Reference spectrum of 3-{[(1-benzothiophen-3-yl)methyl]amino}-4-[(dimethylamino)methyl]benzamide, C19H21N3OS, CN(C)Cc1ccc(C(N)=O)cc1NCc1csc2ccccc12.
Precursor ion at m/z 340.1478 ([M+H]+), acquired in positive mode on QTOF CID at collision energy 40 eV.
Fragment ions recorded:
295.091 10 C17H15N2OS+
279.060 4 C16H11N2OS+
261.103 3
252.085 16 C16H14NS+
250.069 8 C16H12NS+
237.061 8 C15H11NS+
236.055 6 C15H10NS+
235.057 7 C16H11S+
219.105 16
218.096 3
161.072 6 C9H9N2O+
147.027 32 C9H7S+
144.045 7 C9H6NO+
135.027 14 C8H7S+
118.065 100 C8H8N+
91.055 8 C7H7+
